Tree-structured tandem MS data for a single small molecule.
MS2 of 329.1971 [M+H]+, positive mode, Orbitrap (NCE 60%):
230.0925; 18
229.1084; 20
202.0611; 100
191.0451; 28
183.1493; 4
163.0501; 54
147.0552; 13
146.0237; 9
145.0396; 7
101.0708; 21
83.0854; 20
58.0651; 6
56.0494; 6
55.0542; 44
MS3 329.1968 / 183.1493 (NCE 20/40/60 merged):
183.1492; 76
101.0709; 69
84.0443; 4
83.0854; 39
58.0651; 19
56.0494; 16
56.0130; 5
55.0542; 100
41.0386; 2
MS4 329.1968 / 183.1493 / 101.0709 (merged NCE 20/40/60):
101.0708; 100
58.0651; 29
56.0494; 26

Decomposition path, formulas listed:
C18H25N4O2+, minus C8H6N2O gives C10H19N2O+, minus C6H10 gives C4H9N2O+
Question: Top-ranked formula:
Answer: C18H24N4O2
Question: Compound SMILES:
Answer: O=C(NCCCNC1CCCCC1)c1nc(=O)c2ccccc2[nH]1
Question: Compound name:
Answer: N-[3-(cyclohexylamino)propyl]-4-oxo-3,4-dihydroquinazoline-2-carboxamide
